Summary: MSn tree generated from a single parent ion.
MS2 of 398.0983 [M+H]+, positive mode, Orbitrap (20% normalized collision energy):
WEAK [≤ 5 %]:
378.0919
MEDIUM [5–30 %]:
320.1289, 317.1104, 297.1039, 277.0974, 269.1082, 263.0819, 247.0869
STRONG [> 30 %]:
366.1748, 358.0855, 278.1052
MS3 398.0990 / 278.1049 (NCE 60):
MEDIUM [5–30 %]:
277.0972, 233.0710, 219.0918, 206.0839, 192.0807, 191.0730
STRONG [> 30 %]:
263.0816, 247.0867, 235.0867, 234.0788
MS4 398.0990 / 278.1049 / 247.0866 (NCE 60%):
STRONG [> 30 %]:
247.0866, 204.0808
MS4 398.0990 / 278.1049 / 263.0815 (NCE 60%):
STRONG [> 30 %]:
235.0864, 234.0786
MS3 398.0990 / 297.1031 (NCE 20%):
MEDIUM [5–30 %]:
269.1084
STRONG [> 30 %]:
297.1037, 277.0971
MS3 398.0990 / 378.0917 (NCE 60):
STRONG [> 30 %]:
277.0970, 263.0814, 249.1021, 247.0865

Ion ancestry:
C17H18F2N3O4S+, minus F2H4NO2S gives C17H14N2O2+, minus CH3O gives C16H11N2O+
C17H18F2N3O4S+, minus F2H4NO2S gives C17H14N2O2+, minus CH3 gives C16H11N2O2+
C17H18F2N3O4S+, minus FH4NO2S gives C17H14FN2O2+
C17H18F2N3O4S+, minus FH gives C17H17FN3O4S+
1. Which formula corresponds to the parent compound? C17H17F2N3O4S
2. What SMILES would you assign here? c1cc(OC)ccc1C(F)(F)C(=O)Nc1ccc2c(c1)N(S(N)(=O)=O)CC2
